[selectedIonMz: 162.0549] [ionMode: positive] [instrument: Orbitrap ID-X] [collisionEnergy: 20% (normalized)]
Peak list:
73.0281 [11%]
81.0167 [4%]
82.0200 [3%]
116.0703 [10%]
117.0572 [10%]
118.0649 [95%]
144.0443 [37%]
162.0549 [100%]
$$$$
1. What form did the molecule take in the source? [M+H]+
2. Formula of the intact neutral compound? C9H7NO2
3. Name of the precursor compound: Indolizine-1-carboxylic acid
4. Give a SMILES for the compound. O=C(O)c1ccn2ccccc12
